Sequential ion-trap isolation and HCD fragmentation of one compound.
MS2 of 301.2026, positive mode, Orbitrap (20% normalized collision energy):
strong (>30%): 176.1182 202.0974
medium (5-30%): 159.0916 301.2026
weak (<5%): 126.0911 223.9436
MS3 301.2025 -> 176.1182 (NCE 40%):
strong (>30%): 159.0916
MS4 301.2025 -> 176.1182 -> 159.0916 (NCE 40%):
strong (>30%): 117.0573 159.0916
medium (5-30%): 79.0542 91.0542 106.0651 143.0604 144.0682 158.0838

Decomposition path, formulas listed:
C17H25N4O+ -(C7H11NO)-> C10H14N3+ -(H3N)-> C10H11N2+
adduct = [M+H]+
formula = C17H24N4O
smiles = Cc1ccc2c(c1)nc(CNC(=O)NCC1CCCC1)n2C
